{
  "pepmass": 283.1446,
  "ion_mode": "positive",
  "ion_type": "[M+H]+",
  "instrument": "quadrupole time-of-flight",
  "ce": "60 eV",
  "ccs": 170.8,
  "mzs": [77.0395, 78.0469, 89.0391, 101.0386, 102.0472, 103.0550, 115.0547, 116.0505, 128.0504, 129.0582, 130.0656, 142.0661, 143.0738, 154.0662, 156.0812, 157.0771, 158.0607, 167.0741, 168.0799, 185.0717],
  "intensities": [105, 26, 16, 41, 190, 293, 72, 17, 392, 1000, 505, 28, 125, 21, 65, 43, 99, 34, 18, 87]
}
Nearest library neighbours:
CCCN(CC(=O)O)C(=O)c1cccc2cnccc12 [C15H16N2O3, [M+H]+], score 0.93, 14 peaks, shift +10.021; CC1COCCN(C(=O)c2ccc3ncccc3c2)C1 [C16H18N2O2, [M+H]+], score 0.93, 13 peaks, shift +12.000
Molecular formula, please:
C17H18N2O2
Any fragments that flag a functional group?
77.0395 = phenyl
Q: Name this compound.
4-(2-cyclopropylmorpholine-4-carbonyl)isoquinoline
Identify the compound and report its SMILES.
O=C(c1cncc2ccccc12)N1CCOC(C2CC2)C1
